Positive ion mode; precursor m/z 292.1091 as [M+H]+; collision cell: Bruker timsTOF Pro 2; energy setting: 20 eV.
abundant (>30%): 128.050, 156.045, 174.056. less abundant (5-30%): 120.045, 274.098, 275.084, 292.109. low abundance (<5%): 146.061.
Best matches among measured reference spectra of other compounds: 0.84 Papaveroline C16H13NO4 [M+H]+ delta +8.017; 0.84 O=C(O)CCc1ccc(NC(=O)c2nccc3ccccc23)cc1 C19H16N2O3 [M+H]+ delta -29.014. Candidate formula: C17H13N3O2. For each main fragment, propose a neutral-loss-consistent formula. 275.084 C17H11N2O2+; 156.045 C10H6NO+; 128.050 C9H6N+. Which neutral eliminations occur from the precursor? H3N (ammonia) to 275.084. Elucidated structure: NC(=O)c1cccc(NC(=O)c2nccc3ccccc23)c1.
